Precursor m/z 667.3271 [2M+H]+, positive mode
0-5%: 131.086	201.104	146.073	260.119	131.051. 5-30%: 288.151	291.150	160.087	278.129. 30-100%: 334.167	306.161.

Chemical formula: C19H19N5O
What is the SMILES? Cc1ccc(-n2nnnc2N2CCC3(C2)OCc2ccccc23)cc1
MS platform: Bruker timsTOF Pro 2
Collision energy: 40 eV
CCS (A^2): 265.0
